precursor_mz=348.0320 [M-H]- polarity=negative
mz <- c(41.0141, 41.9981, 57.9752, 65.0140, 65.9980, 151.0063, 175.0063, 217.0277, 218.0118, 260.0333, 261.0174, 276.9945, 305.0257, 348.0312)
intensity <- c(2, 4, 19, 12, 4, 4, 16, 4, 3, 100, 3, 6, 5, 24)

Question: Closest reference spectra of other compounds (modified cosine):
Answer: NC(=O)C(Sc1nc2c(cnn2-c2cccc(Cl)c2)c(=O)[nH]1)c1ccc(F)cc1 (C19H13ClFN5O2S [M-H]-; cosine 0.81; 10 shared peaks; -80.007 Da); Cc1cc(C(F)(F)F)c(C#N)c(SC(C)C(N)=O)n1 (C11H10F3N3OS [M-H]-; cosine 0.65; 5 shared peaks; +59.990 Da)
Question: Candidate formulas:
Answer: C14H12ClN5O2S (-2.1 ppm), C17H10F3NO2S (+2.4 ppm), C22H8ClN3 (-4.0 ppm); 58 CHNOPSFCl formulas within 5 ppm
Question: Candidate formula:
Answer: C14H12ClN5O2S
Question: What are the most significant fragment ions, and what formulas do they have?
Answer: 305.0257 C13H10ClN4OS-, 276.9945 C11H6ClN4OS-, 217.0277 C10H6ClN4-, 57.9752 CNS-, 41.9981 CNO-
Question: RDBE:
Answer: 11
Question: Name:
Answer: HS38
Question: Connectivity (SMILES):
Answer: CC(Sc1nc2c(cnn2-c2cccc(Cl)c2)c(=O)[nH]1)C(N)=O
Question: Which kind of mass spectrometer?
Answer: Orbitrap ID-X
Question: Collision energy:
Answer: merged NCE 20/30/60
